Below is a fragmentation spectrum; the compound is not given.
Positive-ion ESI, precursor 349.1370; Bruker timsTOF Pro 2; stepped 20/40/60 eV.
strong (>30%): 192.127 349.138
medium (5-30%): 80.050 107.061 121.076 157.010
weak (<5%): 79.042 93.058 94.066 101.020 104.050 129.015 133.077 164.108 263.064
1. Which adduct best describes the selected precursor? [M+H]+
2. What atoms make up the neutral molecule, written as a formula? C18H18F2N2O3
3. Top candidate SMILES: c1cc(CN(CC2CCCO2)C(=O)c2cc(F)c(O)c(F)c2)ccn1
